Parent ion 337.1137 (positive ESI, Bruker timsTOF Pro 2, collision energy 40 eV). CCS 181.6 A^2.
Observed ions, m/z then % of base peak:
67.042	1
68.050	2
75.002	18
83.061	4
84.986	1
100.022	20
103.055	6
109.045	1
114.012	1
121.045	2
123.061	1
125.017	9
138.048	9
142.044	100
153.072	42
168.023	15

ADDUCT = [M+H]+
FORMULA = C15H17FN4O2S
SMILES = COc1ccc(C(C)NC(=O)Nc2nnc(C3CC3)s2)cc1F
